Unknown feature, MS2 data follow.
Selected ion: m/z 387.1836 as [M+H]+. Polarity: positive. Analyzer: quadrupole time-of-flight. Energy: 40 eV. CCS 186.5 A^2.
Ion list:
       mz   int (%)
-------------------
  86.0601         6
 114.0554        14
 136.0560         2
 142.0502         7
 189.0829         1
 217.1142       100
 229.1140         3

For [M+H]+ the neutral molecule weighs 387.1836 - 1.0073 = 386.1763.
94 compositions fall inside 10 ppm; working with C20H23FN4O3 (+2.3 ppm; RDBE 11).
What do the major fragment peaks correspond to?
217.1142 C13H14FN2+, loss of C7H10N2O3
142.0502 C6H8NO3+, loss of C14H16FN3
114.0554 C5H8NO2+, loss of C15H16FN3O
86.0601 C4H8NO+, loss of C16H16FN3O2
Annotation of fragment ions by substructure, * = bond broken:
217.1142 *C(c1nccn1-c1cccc(F)c1)C(*)(C)C
142.0502 *C(=O)CN1CCOCC1=O
114.0554 *CN1CCOCC1=O
Answer: C20H23FN4O3, CC1(C)CN(C(=O)CN2CCOCC2=O)C1c1nccn1-c1cccc(F)c1
The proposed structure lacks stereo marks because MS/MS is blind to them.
